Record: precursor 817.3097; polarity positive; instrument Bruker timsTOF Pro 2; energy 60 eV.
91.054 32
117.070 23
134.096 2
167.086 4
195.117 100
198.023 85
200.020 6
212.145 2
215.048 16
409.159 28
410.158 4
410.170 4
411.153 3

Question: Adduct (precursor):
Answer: [2M+H]+
Question: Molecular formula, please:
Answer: C23H24N2O3S
Question: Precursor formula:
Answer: C46H49N4O6S2+
Question: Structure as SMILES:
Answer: CC(NC(=O)c1ccc(NS(C)(=O)=O)cc1)C(c1ccccc1)c1ccccc1
Question: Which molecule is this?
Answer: N-(1,1-diphenylpropan-2-yl)-4-methanesulfonamidobenzamide
